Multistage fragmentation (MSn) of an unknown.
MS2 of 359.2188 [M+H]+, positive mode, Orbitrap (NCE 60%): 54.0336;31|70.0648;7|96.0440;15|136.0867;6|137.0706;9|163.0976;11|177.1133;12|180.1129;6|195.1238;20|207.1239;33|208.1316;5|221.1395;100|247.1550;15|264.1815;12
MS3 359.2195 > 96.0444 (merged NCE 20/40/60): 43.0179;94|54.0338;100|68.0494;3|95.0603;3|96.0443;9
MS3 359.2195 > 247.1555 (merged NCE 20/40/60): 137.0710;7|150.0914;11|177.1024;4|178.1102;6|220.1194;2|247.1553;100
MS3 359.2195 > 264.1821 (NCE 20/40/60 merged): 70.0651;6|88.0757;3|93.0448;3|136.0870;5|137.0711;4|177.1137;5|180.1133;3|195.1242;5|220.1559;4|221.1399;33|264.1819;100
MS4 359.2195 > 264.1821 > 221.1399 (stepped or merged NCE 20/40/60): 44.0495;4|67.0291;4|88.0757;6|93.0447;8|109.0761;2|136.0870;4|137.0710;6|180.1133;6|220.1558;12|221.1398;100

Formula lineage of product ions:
C18H27N6O2+ -(C13H21N5O)-> C5H6NO+
C18H27N6O2+ -(C5H8N2O)-> C13H19N4O+
C18H27N6O2+ -(C5H5NO)-> C13H22N5O+ -(C2H5N)-> C11H17N4O+
Write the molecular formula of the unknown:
C18H26N6O2
Structure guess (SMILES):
c1(C)nc(N2CCOCC2)cc(N2CCN(Cc3cnoc3C)CC2)n1
